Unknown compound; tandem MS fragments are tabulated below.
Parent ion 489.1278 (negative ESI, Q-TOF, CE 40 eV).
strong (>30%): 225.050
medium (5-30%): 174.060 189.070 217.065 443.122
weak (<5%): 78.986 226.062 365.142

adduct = [M+HCOO]-
neutral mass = 444.1290
precursor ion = C22H25N4O5S2-
fragments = 443.122 C21H23N4O3S2-, 225.050 C13H9N2S-, 217.065 C8H13N2O3S-, 189.070 C7H13N2O2S-, 174.060 C7H12NO2S-
neutral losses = CH2O2 (formic acid from the adduct) to 443.122
formula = C21H24N4O3S2
rdbe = 12
groups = amide; sulfonamide; benzene ring; piperidine; thiophene; pyrazole
smiles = CS(=O)(=O)N1CCC(CNC(=O)c2cn(-c3ccccc3)nc2-c2cccs2)CC1
